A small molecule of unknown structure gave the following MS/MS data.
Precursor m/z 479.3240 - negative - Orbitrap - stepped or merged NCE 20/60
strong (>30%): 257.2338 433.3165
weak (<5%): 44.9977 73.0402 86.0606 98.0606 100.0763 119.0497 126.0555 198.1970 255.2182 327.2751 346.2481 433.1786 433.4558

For [M+HCOO]- the neutral molecule weighs 479.3240 - 44.9982 = 434.3258.
Neutral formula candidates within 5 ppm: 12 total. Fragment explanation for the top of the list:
C24H42N4O3 +0.2 ppm, 99%
C19H43ClN8O +2.2 ppm, 97%
C18H43N8O2P +2.6 ppm, 99%
Rather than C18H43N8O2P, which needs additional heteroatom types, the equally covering C24H42N4O3 is selected (+0.2 ppm, RDBE 6).
Peak-by-peak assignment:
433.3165 C24H41N4O3-, loss of formic acid from the adduct (CH2O2)
257.2338 C13H29N4O-, loss of C12H14O4
119.0497 C8H7O-, loss of C17H36N4O4
Product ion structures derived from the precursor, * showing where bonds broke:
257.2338 *NC(*)C(=O)NCCCCCCCNCCCCN
119.0497 *C(*)Cc1ccc(O)cc1
Here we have Philanthotoxin-74, C24H42N4O3, whose SMILES is CCCC(=O)NC(Cc1ccc(O)cc1)C(=O)NCCCCCCCNCCCCN.
Mirror-image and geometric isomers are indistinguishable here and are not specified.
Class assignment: Carboxylic acids and derivatives / Amino acids, peptides, and analogues
